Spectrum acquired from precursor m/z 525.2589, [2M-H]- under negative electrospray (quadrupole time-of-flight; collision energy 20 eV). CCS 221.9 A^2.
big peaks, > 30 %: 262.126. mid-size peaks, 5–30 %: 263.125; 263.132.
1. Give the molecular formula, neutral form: C12H19F2NO3
2. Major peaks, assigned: 262.126 C12H18F2NO3-
3. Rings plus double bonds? 3
